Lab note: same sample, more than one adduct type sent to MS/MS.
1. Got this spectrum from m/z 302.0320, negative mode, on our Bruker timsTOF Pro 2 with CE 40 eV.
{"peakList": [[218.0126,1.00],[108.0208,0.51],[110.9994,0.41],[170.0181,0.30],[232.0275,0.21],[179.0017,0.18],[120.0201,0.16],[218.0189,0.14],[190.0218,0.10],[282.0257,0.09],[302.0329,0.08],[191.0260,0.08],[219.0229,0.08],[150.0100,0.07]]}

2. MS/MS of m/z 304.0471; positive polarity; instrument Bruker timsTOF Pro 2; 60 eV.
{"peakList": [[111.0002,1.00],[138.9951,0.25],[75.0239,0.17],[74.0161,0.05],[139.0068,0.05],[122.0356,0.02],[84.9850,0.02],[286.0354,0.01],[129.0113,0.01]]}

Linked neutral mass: 303.0393 from 302.0320 as [M-H]-, 303.0398 from 304.0471 as [M+H]+
Formula: C12H9ClF3N3O
Fragments: from the [M+H]+ precursor, 138.9951 C7H4ClO+
Smiles: O=C(Nc1ccn(CC(F)(F)F)n1)c1ccc(Cl)cc1
